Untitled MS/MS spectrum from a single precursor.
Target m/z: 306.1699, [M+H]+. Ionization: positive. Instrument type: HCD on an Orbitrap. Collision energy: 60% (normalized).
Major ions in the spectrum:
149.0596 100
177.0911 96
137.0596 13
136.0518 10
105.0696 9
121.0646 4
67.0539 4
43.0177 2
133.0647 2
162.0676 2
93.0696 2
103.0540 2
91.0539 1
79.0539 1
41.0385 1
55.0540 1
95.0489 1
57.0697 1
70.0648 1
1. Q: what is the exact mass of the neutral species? 305.1627
2. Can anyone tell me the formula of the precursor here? C17H24NO4+
3. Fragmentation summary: 177.0911 C11H13O2+, 149.0596 C9H9O2+, 137.0596 C8H9O2+
4. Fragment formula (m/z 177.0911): C11H13O2+
5. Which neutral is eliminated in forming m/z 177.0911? C6H11NO2
6. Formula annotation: C17H23NO4
7. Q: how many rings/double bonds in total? 7
8. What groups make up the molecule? amide, benzene ring
9. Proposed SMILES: c12cc(C(C)(C)C(=O)NC3CCOCC3)ccc1OCCO2
